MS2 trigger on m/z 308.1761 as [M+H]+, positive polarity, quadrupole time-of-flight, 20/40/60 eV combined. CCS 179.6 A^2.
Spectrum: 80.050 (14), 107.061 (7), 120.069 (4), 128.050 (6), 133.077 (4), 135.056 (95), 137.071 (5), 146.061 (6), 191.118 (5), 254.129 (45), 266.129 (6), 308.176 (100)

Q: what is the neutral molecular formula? C19H21N3O. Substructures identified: amide; benzene ring; pyridine. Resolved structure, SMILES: CN(CC1CC1)c1ccc(C(=O)N2CCc3ccccc32)cn1.
